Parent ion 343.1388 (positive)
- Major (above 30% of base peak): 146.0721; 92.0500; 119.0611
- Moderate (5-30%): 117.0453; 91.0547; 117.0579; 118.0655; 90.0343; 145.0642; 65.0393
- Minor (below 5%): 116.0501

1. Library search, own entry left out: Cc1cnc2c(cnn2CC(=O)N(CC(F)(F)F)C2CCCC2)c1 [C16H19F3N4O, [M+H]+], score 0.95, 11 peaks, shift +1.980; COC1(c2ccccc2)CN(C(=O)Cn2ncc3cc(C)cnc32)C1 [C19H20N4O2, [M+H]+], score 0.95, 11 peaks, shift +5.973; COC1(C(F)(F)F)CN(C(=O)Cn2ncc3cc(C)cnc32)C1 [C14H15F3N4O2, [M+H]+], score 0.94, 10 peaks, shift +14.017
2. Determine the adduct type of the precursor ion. [M+H]+
3. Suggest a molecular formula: C15H17F3N4O2
4. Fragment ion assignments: 117.0453 C7H5N2+, 92.0500 C6H6N+
5. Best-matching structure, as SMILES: FC(F)(F)C1C(C)OCCN1C(=O)Cn1ncc2cc(C)cnc21
6. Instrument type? Bruker timsTOF Pro 2
7. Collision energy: 60 eV
8. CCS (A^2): 172.8
